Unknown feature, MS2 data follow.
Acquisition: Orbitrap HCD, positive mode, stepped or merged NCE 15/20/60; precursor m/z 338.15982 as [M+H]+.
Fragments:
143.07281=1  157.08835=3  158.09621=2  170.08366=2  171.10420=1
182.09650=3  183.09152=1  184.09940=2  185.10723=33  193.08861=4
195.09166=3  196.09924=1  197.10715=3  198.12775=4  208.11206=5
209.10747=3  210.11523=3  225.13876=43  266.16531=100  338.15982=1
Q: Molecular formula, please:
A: C18H19N5O2
Q: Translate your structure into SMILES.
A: CCc1cc(N2CCC(n3cc(C(=O)O)nn3)C2)c2ccccc2n1
